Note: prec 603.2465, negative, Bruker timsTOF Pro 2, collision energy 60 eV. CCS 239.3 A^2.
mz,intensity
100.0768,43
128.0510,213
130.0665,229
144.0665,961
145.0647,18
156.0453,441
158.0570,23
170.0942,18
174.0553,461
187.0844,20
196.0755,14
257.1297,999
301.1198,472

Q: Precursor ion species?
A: [2M-H]-
Q: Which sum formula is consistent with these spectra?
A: C16H18N2O4
Q: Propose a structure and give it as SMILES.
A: O=C(O)CC1CN(C(=O)Cc2c[nH]c3ccccc23)CCO1
Q: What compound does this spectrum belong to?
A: 2-{4-[2-(1H-indol-3-yl)acetyl]morpholin-2-yl}acetic acid
